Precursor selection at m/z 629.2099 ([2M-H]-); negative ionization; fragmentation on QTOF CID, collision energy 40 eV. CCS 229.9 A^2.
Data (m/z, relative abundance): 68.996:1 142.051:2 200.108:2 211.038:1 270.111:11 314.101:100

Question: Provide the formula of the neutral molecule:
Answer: C15H16F3NO3
Question: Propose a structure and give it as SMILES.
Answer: O=C(C1CC1c1ccccc1C(F)(F)F)N(C)C(C)C(=O)O
